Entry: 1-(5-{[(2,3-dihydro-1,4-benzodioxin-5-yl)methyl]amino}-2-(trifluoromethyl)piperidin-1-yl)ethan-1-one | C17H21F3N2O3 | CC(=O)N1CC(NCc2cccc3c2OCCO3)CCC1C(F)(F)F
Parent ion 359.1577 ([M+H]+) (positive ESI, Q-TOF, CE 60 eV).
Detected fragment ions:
mz,INTENSITY,Ion
149.060,1.00,
77.039,0.61,C6H5+
105.034,0.38,C7H5O+
91.054,0.27,C7H7+
103.054,0.25,C8H7+
93.070,0.18,C7H9+
121.065,0.12,C8H9O+
107.050,0.08,C7H7O+
123.045,0.07,
131.050,0.06,
93.033,0.05,C6H5O+
65.039,0.03,C5H5+
Ion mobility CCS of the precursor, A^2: 178.0
